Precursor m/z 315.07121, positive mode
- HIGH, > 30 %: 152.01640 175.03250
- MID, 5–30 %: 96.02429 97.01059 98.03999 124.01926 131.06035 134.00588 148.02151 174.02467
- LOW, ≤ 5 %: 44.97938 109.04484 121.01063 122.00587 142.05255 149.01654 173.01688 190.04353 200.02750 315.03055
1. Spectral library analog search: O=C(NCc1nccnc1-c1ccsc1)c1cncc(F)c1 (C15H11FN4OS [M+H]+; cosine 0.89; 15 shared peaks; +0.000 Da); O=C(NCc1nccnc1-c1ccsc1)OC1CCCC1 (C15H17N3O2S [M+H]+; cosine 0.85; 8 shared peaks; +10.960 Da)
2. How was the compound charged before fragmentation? [M+H]+
3. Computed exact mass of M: 314.0638
4. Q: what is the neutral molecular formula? C15H11FN4OS
5. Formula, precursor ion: C15H12FN4OS+
6. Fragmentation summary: 175.03250 C9H7N2S+; 174.02467 C9H6N2S+; 124.01926 C6H3FNO+; 98.03999 C5H5FN+; 96.02429 C5H3FN+
7. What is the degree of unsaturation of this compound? 12
8. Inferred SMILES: O=C(NCc1nccnc1-c1cccs1)c1ccncc1F
9. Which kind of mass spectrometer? Orbitrap ID-X
10. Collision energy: 60% (normalized)
